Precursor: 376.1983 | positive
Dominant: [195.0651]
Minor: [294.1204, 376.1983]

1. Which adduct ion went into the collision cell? [M+H]+
2. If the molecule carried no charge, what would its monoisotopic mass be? 375.1907
3. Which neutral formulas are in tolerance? C18H25N5O4 (+1.0 ppm), C12H31Cl2N7O2 (-1.6 ppm), C19H26FN5S (+4.6 ppm); 29 CHNOPSFCl formulas within 5 ppm
4. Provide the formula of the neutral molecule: C18H25N5O4
5. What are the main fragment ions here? 195.0651 C10H11O4+
6. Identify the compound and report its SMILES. COc1cc(C(=O)NCc2nnnn2C2CCCCC2)cc(OC)c1OC
7. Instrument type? Orbitrap ID-X
8. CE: NCE 20%
